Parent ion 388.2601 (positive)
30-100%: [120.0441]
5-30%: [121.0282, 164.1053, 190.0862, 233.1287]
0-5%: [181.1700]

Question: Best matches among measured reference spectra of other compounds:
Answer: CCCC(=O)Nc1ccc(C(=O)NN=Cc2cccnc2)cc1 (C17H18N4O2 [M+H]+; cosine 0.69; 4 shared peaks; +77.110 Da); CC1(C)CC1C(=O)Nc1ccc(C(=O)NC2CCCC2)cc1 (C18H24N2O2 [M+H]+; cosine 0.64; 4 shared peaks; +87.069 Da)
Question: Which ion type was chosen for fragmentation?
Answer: [M+H]+
Question: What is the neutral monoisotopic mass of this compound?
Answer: 387.2522
Question: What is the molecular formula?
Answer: C22H33N3O3
Question: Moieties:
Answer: amide; benzene ring
Question: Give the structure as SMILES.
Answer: CC(C)C(=O)Nc1ccc(C(=O)NCCNC(=O)CCC2CCCCC2)cc1
Question: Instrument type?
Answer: Orbitrap ID-X
Question: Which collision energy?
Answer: 60% (normalized)
